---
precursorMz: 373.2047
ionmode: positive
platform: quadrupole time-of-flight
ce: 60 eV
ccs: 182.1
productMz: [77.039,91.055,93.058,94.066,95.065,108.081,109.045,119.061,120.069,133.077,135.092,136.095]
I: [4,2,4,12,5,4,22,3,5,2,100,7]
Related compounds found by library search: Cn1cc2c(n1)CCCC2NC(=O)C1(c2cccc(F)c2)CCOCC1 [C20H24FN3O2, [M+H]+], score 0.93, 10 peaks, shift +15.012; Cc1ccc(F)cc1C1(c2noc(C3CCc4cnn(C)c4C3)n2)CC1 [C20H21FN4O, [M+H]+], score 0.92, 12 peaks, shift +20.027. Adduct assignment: [M+H]+. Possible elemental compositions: C11H28N6O8 (+1.5 ppm), C21H34Cl2O (-3.4 ppm), C20H25FN4O2 (+3.4 ppm), C12H24F4N8O (-9.4 ppm); 61 CHNOPSFCl formulas within 10 ppm. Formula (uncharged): C20H25FN4O2. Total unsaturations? 10. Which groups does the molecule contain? urea; benzene ring; pyrazole; aryl fluoride. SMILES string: Cn1ncc2c1CCCC2NC(=O)NC(c1ccc(F)cc1)C1CCCO1.
